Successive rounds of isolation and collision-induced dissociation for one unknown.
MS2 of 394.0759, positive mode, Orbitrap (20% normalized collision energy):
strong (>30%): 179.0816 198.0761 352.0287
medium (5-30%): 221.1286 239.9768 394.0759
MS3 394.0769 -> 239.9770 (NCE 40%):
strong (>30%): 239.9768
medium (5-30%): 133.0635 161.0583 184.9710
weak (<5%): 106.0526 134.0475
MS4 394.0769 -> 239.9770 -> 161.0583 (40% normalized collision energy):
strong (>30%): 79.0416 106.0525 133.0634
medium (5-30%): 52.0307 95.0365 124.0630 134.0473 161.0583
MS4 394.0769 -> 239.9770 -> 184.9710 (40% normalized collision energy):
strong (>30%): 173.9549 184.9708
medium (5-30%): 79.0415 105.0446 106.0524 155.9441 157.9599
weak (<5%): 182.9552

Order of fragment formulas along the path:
C17H21BrN3O3+ -(C9H14O2)-> C8H7BrN3O+ -(C2HNO)-> C6H6BrN2+
adduct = [M+H]+
formula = C17H20BrN3O3
smiles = CC(C)N(C(=O)c1coc(C2CCOCC2)n1)c1ccc(Br)cn1
